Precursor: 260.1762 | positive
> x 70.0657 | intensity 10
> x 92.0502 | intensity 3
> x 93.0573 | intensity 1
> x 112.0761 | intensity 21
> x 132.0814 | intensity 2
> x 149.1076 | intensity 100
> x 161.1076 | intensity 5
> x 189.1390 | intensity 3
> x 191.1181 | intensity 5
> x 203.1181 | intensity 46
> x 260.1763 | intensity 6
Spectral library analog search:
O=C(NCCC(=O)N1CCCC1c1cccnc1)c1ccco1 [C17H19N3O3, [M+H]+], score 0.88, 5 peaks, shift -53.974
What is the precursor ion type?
[M+H]+
Neutral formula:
C15H21N3O
Formula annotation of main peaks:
203.1181 C12H15N2O+, 191.1181 C11H15N2O+, 161.1076 C10H13N2+, 149.1076 C9H13N2+, 112.0761 C6H10NO+, 70.0657 C4H8N+
Please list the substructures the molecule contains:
amide, secondary amine, pyridine
Output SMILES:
O=C(CCNC1CC1)N(Cc1ccccn1)C1CC1
MS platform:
Bruker timsTOF Pro 2
CE:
20 eV
CCS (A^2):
161.3
